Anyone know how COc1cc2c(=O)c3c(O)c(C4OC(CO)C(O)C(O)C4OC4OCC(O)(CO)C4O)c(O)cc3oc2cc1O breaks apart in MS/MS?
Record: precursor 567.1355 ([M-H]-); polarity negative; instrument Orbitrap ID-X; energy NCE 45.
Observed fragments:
{59.0132|48 [C2H3O2-]  71.0132|26 [C3H3O2-]  89.0238|32 [C3H5O3-]  272.0316|16 [C14H8O6-]  273.0394|11 [C14H9O6-]  282.0161|12 [C15H6O6-]  286.0474|13 [C15H10O6-]  297.0395|100 [C16H9O6-]  315.0500|63 [C16H11O7-]  327.0500|16 [C17H11O7-]  345.0605|81 [C17H13O8-]  357.0607|10 [C18H13O8-]}
